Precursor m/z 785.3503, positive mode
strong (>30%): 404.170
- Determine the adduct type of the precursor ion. [2M+Na]+
- Predicted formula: C20H23N5O3
- MS2 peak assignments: 404.170 C20H23N5NaO3+
- Instrument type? Bruker timsTOF Pro 2
- Which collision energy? stepped 20/40/60 eV
- Collision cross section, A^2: 272.3
